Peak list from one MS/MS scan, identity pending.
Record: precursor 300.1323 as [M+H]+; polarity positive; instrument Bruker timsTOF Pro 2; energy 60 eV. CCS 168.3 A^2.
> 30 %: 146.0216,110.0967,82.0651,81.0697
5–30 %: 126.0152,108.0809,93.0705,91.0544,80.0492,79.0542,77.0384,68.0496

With [M+H]+ as the ion type, we get M = 300.1323 - 1.0073 = 299.1250.
Elemental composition C14H16F3N3O (+1.6 ppm, RDBE 7), picked from 32 formulas within 10 ppm.
Fragment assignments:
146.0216 C6H3F3N+, loss of C8H14N2O
126.0152 C6H2F2N+, loss of C8H15FN2O
110.0967 C7H12N+, loss of C7H5F3N2O
82.0651 C5H8N+, loss of C9H9F3N2O
81.0697 C6H9+, loss of C8H8F3N3O
79.0542 C6H7+, loss of C8H10F3N3O
77.0384 C6H5+, loss of C8H12F3N3O
Conclusion: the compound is O=C(NC12CCCC1NCC2)c1cc(C(F)(F)F)ccn1, formula C14H16F3N3O.
